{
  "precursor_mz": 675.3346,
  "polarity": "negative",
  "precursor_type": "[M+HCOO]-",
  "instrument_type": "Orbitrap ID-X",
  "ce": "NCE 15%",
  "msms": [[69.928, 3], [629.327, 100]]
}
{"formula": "C32H47FN6O4S", "fragments": "629.327 C32H46FN6O4S-", "class": "Ethers", "smiles": "CC(C)N(C(=O)c1cc(F)ccc1Oc1cncnc1N1CC2(CCN(CC3CCC(NS(C)(=O)=O)CC3)CC2)C1)C(C)C"}
